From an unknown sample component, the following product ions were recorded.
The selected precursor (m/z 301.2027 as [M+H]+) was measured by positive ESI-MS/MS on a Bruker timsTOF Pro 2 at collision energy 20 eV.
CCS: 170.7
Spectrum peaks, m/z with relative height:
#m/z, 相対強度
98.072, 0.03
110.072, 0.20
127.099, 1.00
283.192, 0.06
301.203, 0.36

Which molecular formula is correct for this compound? C17H24N4O
Can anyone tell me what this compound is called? N-[2-(4-methyl-4H-1,2,4-triazol-3-yl)ethyl]-5-(4-methylphenyl)pentanamide
Propose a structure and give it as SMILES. Cc1ccc(CCCCC(=O)NCCc2nncn2C)cc1
